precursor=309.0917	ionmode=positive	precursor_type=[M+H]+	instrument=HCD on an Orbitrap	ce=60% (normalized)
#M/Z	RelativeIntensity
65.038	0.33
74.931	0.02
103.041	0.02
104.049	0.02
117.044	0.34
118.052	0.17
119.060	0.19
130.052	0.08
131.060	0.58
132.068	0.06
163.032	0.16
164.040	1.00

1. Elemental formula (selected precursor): C15H13N6S+
2. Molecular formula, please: C15H12N6S
3. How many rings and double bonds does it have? 13
4. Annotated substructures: benzene ring; imidazole
5. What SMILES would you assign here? Cn1c(Sc2nnnn2-c2ccccc2)nc2ccccc21
